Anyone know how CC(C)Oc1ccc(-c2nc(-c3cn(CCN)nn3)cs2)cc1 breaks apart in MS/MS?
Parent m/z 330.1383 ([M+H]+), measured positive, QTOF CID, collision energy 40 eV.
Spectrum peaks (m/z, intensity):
98.0063; 21
108.0688; 58
113.0172; 31
120.0446; 18
124.0219; 16
137.0063; 19
190.0324; 100
192.0482; 19
202.0326; 32 (C11H8NOS+)
217.0435; 95
231.0587; 27
232.0560; 12
